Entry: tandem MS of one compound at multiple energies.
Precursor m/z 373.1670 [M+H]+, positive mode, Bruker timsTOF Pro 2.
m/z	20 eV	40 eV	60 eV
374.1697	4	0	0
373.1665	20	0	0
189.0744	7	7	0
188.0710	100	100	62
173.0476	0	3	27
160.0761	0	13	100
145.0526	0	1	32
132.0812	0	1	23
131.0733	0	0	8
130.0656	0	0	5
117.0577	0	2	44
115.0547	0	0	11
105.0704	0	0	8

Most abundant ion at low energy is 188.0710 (C11H10NO2+); at high energy it is 160.0761 (C10H10NO+).
Fragments: 188.0710 C11H10NO2+, 160.0761 C10H10NO+, 132.0812 C9H10N+, 117.0577 C8H7N+, 115.0547 C9H7+
Formula: C22H20N4O2
Smiles: CC1(C)C(=O)Nc2ccc(C(=O)NCc3ncc(-c4ccccc4)cn3)cc21
Name: 3,3-dimethyl-2-oxo-N-[(5-phenylpyrimidin-2-yl)methyl]-2,3-dihydro-1H-indole-5-carboxamide
